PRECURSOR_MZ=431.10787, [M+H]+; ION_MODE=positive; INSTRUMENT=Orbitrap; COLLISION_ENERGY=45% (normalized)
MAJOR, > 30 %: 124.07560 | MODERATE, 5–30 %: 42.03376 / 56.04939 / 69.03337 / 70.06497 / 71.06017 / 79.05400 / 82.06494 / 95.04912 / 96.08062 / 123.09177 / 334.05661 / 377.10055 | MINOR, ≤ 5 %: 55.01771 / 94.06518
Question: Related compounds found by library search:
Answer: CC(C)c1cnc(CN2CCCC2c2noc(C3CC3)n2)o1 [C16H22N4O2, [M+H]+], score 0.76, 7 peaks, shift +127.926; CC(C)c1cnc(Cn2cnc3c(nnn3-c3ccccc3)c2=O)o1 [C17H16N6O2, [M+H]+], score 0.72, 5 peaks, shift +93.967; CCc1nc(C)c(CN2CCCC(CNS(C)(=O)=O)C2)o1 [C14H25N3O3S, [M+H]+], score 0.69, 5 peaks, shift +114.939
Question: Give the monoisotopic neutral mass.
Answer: 430.1008
Question: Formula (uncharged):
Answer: C21H17ClF2N4O2
Question: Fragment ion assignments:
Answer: 334.05661 C16H11ClF2N3O+, 124.07560 C7H10NO+, 96.08062 C6H10N+, 82.06494 C5H8N+, 70.06497 C4H8N+, 69.03337 C4H5O+, 56.04939 C3H6N+, 42.03376 C2H4N+
Question: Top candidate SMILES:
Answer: C=CC(=O)N1CCN(c2ncnc3c(F)c(-c4c(O)cccc4F)c(Cl)cc23)CC1
